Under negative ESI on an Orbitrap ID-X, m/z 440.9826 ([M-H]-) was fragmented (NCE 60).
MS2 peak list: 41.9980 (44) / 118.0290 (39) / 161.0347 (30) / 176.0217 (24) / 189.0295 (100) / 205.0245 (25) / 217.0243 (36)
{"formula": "C18H11BrN4O5", "smiles": "c1(Br)ccc(-c2noc(Cn3c(=O)[nH]c4cc5c(cc4c3=O)OCO5)n2)cc1"}
